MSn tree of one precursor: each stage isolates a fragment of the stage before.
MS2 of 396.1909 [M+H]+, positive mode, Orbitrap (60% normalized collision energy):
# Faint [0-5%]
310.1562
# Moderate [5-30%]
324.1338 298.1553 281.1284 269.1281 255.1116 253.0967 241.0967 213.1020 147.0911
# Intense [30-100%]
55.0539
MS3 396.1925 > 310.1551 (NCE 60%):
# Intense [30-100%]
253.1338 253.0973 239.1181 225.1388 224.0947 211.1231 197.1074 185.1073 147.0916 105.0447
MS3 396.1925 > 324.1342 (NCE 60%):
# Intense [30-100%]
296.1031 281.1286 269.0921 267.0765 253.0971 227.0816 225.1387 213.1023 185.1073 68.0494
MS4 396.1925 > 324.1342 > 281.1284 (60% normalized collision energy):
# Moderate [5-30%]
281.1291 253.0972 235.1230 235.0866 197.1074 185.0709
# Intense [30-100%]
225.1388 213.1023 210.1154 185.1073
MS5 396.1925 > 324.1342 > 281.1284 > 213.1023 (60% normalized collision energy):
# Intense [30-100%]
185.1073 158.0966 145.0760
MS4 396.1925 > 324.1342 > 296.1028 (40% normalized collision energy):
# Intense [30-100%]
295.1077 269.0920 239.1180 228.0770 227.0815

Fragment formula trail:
C22H26N3O4+ -(C4H6O2)-> C18H20N3O2+
C22H26N3O4+ -(C4H8O)-> C18H18N3O3+ -(CHNO)-> C17H17N2O2+
C22H26N3O4+ -(C4H8O)-> C18H18N3O3+ -(C2H4)-> C16H14N3O3+
Composition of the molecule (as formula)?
C22H25N3O4
Tentative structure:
O=C1Nc2nc(-c3c(O)cccc3OCC3CC3)cc(C3CCCNC3)c2CO1
